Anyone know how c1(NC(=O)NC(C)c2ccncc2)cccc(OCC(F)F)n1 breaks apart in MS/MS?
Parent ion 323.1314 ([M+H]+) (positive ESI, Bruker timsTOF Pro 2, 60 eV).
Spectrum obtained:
79.0420:1.00,82.0529:0.22 "C4H6N2+",93.0453:0.22 "C5H5N2+",106.0533:0.71,106.0658:0.46,107.0734:0.35,110.0481:0.27,119.0247:0.05,121.0767:0.13,134.0482:0.79,149.0716:0.56
Collision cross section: 174.8
